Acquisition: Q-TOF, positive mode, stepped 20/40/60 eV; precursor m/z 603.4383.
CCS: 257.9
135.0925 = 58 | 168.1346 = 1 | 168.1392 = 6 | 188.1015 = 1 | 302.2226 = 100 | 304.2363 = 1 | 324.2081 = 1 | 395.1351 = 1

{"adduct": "[2M+H]+", "neutral_mass": "301.2154", "formula": "C18H27N3O", "smiles": "n1(C)ncc2c1CCCC2NC(=O)C1C(C=C(C)C)C1(C)C"}
